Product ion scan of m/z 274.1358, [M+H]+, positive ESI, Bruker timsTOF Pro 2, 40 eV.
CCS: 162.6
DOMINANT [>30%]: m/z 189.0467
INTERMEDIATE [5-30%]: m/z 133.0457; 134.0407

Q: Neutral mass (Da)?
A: 273.1277
Q: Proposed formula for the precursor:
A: C15H17FN3O+
Q: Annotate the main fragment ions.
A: 189.0467 C10H6FN2O+
Q: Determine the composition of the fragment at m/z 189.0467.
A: C10H6FN2O+
Q: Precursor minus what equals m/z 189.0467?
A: C5H11N
Q: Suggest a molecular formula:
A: C15H16FN3O
Q: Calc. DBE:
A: 9
Q: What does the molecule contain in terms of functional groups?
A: amide, benzene ring, pyrazole, aryl fluoride
Q: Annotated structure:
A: n1[nH]c(C(=O)N2CC(C)(C)C2)cc1-c1ccccc1F
